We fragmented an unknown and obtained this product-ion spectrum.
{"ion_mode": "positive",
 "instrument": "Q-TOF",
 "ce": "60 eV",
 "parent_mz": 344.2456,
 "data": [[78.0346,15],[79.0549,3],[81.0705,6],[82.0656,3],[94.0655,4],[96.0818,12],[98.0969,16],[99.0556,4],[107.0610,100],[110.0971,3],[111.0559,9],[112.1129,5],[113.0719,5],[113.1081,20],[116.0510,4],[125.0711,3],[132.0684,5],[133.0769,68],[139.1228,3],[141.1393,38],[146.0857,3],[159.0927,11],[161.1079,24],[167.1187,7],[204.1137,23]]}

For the [M+H]+ case the neutral comes to 344.2456 - 1.0073 = 343.2383 Da.
My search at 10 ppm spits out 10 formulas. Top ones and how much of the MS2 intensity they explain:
C16H30FN5O2 -0.1 ppm, 67%
C17H34N3O2P -1.6 ppm, 66%
C19H29N5O +3.2 ppm, 98%
C16H33N5OS -6.6 ppm, 64%
Most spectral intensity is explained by C19H29N5O; it sits at +3.2 ppm with RDBE 8.
My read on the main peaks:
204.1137 C11H14N3O+, loss of C8H16N2
161.1079 C10H13N2+, loss of C9H17N3O
141.1393 C8H17N2+, loss of C11H13N3O
133.0769 C8H9N2+, loss of C11H21N3O
107.0610 C6H7N2+, loss of C13H23N3O
Likely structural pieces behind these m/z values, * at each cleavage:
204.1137 *C(=O)NC1CCN(c2ccccn2)CC1
161.1079 *C1CCN(c2ccccn2)CC1
141.1393 *N1CCC2CCC(C1)N2C
Pretty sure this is CN1C2CCC1CN(C(=O)NC1CCN(c3ccccn3)CC1)CC2 - formula checks out as C19H29N5O.
Stereochemistry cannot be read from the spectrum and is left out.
